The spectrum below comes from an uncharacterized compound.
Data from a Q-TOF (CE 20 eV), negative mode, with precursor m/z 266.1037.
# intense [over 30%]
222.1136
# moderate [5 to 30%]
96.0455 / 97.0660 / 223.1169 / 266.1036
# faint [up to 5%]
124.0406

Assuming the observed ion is [M-H]-, M is 266.1037 + 1.0073 = 267.1110 Da.
Formula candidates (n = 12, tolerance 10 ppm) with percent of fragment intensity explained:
C13H17NO5 +1.1 ppm, 96%
C11H19F2NO2S +1.9 ppm, 96%
C10H18FNO6 -3.1 ppm, 94%
C7H18N5O4P +5.0 ppm, 96%
C11H14FN5O2 -8.1 ppm, 96%
Coverage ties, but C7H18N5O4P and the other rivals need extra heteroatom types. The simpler C13H17NO5 is right (+1.1 ppm; RDBE 6).
Major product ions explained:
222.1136 C12H16NO3-, loss of carbon dioxide (CO2)
97.0660 C6H9O-, loss of C7H7NO4
96.0455 C5H6NO-, loss of C8H10O4
Explained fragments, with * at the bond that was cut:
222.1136 *c1occc1CNC(=O)C1(O)CCCCC1
97.0660 *C1(O)CCCCC1
96.0455 *NCc1ccoc1*
Confirmed: C1CCCCC1(O)C(=O)NCc1ccoc1C(=O)O (C13H17NO5).
